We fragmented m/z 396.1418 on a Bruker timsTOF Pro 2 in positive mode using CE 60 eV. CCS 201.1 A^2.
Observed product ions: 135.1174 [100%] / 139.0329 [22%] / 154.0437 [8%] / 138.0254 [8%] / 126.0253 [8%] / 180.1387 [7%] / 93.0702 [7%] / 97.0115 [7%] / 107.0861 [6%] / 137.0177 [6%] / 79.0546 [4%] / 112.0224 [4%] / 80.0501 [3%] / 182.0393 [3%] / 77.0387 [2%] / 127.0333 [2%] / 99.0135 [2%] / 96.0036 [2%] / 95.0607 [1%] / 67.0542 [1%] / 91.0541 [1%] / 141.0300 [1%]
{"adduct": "[M+H]+", "fragments": "154.0437 C6H8N3S+; 139.0329 C6H7N2S+; 135.1174 C10H15+", "formula": "C18H25N3O3S2", "smiles": "N1(C(=O)C23CC4CC(CC(C4)C2)C3)CCc2nc(NS(C)(=O)=O)sc2C1"}
